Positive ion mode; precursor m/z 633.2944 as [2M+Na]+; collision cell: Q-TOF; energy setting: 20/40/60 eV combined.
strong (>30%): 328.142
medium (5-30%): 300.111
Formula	C19H19N3O
Fragments	328.142 C19H19N3NaO+; 300.111 C17H15N3NaO+
Smiles	C1CC(NC(=O)c2cccc3[nH]c(C)nc23)(c2ccccc2)C1
